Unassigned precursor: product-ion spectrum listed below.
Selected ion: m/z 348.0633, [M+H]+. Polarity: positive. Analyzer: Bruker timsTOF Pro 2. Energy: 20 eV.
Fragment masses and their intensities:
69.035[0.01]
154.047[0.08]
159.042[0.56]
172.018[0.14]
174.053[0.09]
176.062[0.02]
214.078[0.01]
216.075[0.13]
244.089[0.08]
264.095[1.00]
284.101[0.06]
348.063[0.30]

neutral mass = 347.0551
precursor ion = C13H13F3N3O3S+
fragments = 159.042 C8H6F3+
formula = C13H12F3N3O3S
groups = sulfonamide, benzene ring, trifluoromethyl
name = N-(5-cyclopropyl-1,2,4-oxadiazol-3-yl)-1-[2-(trifluoromethyl)phenyl]methanesulfonamide
smiles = O=S(=O)(Cc1ccccc1C(F)(F)F)Nc1noc(C2CC2)n1
